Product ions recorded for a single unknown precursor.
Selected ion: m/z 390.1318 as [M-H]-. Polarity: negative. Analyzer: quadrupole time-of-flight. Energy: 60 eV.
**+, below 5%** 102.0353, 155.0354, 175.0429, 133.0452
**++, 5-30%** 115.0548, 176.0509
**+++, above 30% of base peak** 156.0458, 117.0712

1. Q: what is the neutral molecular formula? C21H20F3NO3
2. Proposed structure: O=C(O)C1CN(C(=O)c2ccccc2CCC(F)(F)F)CC1c1ccccc1
